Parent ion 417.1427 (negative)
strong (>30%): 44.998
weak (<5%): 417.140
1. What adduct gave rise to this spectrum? [M+HCOO]-
2. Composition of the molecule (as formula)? C19H16N8O
3. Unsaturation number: 16
4. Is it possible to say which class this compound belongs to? Organoheterocyclic compounds > Quinolines and derivatives
5. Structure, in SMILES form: OCCn1cc(-c2cnc3nnn(Cc4ccc5ncccc5c4)c3n2)cn1
6. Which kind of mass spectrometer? Orbitrap ID-X
7. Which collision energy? stepped or merged NCE 15/20/60
